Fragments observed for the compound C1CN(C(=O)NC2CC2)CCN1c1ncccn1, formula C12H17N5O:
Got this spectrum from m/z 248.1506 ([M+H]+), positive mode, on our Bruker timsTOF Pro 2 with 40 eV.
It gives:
165.112, 2% [C8H13N4+]
149.084, 17%
148.086, 9% [C8H10N3+]
135.068, 3% [C6H7N4+]
133.062, 7%
123.068, 2%
122.071, 100% [C6H8N3+]
121.079, 3%
120.055, 8% [C6H6N3+]
119.061, 2% [C7H7N2+]
106.041, 5% [C5H4N3+]
96.056, 4% [C4H6N3+]
95.061, 9% [C5H7N2+]
81.046, 2% [C4H5N2+]
80.050, 12% [C5H6N+]
79.029, 13% [C4H3N2+]
78.033, 2% [C5H4N+]
70.028, 3% [C3H4NO+]
CCS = 151.1
